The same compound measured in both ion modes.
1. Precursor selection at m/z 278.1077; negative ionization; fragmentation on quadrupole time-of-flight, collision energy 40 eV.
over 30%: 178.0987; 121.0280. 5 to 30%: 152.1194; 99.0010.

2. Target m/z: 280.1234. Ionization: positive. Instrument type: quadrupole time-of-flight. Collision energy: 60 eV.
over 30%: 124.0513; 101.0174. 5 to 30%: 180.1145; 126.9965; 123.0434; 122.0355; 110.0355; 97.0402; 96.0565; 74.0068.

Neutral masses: 279.1150 from 278.1077 as [M-H]-, 279.1161 from 280.1234 as [M+H]+.
Top-ranked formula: C12H17N5OS. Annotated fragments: from the [M+H]+ precursor, 124.0513 C5H6N3O+, 123.0434 C5H5N3O+, 122.0355 C5H4N3O+, 101.0174 C3H5N2S+, 96.0565 C4H6N3+. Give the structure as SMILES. CC(C)(C)Cc1cc(NC(=O)Nc2nccs2)n[nH]1. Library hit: 3-[5-(2,2-dimethylpropyl)-1H-pyrazol-3-yl]-1-(1,3-thiazol-2-yl)urea.
